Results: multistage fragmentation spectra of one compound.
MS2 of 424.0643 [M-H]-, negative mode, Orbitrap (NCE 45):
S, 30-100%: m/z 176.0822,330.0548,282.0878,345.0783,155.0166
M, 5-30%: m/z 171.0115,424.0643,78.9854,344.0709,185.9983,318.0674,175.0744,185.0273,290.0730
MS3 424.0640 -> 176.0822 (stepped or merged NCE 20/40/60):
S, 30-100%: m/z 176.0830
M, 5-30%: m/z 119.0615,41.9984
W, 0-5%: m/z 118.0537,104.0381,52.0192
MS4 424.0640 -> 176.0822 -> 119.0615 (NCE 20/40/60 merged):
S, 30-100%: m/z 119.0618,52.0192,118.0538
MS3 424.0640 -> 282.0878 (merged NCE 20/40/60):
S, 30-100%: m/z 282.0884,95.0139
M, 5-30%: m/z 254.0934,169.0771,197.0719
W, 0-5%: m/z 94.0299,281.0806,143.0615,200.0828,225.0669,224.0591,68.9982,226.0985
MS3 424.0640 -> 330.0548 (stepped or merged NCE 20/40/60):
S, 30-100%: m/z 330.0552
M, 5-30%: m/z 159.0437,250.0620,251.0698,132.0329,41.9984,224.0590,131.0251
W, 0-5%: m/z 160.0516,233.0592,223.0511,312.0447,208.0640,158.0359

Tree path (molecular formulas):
C17H18N3O6S2- -(C8H8O5S2)-> C9H10N3O- -(C2H3NO)-> C7H7N2-
C17H18N3O6S2- -(C2H6O2S)-> C15H12N3O4S-
formula	C17H19N3O6S2
smiles	S(C)(=O)(=O)c1ccc(OC)c(S(=O)(=O)Nc2ccc3c(c2)CN(C)C(=O)N3)c1
